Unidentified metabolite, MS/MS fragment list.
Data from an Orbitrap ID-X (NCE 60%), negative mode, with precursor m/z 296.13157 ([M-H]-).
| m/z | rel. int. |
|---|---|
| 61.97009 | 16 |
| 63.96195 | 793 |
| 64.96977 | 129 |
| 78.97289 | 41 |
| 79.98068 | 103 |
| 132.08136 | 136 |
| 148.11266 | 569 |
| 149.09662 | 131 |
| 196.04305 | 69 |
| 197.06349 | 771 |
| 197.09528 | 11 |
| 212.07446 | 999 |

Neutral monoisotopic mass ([M-H]-): 296.13157 + 1.0073 = 297.1388 Da
Of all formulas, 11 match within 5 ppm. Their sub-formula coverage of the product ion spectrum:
C9H24N5O2PS 0.0 ppm, 95%
C16H16FN5 -0.4 ppm, 66%
C8H20FN7O2S +1.8 ppm, 100%
C15H23NO3S -3.4 ppm, 100%
C13H17F2N5O -4.3 ppm, 71%
Result: C15H23NO3S (-3.4 ppm, RDBE 5). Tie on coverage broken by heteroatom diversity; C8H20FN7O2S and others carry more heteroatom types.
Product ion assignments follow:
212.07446 C10H14NO2S-, loss of C5H8O
197.06349 C10H13O2S-, loss of C5H9NO
79.98068 H2NO2S-, loss of C15H20O
64.96977 HO2S-, loss of C15H21NO
63.96195 O2S-, loss of C15H22NO
Each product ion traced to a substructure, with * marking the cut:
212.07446 *NS(=O)(=O)c1ccc(C(C)(C)C)cc1
197.06349 *S(=O)(=O)c1ccc(C(C)(C)C)cc1
79.98068 *NS(*)(=O)=O
Compound: CC(C)(C)c1ccc(S(=O)(=O)NCC2(O)CCC2)cc1; Formula: C15H23NO3S
